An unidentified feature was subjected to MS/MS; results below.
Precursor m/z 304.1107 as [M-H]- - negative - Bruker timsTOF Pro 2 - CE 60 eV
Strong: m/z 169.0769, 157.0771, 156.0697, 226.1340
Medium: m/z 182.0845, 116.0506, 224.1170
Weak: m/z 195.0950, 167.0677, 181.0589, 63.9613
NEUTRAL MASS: 305.1198
PRECURSOR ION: C15H18N3O2S-
FRAGMENTS: 226.1340 C14H16N3-; 224.1170 C14H14N3-; 182.0845 C12H10N2-; 169.0769 C11H9N2-; 157.0771 C10H9N2-; 156.0697 C10H8N2-; 116.0506 C8H6N-
FORMULA: C15H19N3O2S
RDBE: 8
GROUPS: sulfonamide, benzene ring, piperidine, imidazole
NAME: 1-methanesulfonyl-3-(4-phenyl-1H-imidazol-2-yl)piperidine
SMILES: CS(=O)(=O)N1CCCC(c2nc(-c3ccccc3)c[nH]2)C1
